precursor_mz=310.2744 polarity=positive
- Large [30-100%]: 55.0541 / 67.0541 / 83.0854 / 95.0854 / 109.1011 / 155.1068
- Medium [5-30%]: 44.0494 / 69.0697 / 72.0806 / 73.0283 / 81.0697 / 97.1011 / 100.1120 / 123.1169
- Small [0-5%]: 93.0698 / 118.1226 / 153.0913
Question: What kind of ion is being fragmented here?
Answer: [M+H]+
Question: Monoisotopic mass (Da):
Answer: 309.2668
Question: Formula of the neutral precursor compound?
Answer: C19H35NO2
Question: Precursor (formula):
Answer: C19H36NO2+
Question: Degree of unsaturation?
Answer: 3
Question: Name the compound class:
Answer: Carboxylic acid derivatives
Question: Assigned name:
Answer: dicyclomine
Question: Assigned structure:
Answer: CCN(CC)CCOC(=O)C1(C2CCCCC2)CCCCC1
Question: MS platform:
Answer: Orbitrap ID-X
Question: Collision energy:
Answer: 60% (normalized)
